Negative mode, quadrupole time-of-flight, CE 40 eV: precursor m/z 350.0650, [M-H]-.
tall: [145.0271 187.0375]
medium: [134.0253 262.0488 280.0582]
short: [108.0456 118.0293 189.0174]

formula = C17H12F3NO4
smiles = O=C(O)C1CN(C(=O)c2cccc(C(F)(F)F)c2)c2ccccc2O1
name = 4-[3-(trifluoromethyl)benzoyl]-3,4-dihydro-2H-1,4-benzoxazine-2-carboxylic acid
